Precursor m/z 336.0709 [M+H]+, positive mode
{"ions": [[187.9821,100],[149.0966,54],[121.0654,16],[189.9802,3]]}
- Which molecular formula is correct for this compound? C15H18BrN3O
- Annotated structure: CCC(c1ccccc1OC)N(C)c1ncncc1Br
- Instrument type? Bruker timsTOF Pro 2
- CE: 20 eV
- CCS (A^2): 165.5
